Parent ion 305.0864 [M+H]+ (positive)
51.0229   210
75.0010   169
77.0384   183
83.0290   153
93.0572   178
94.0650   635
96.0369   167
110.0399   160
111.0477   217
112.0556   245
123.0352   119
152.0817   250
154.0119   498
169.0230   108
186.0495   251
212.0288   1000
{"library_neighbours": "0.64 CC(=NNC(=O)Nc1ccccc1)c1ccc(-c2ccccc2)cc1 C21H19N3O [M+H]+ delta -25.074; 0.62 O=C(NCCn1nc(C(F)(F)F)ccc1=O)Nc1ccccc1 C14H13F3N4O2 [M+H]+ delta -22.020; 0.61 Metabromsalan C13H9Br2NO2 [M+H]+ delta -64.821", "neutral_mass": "304.0794", "formula": "C14H13FN4OS", "diagnostic_ions": "77.0384 = phenyl", "smiles": "O=C(NNC(=S)Nc1ccc(F)cc1)Nc1ccccc1", "instrument": "Orbitrap ID-X, MSn scans merged into one pseudo-MS2", "collision_energy": "stepped or merged NCE 15/20/40/60"}
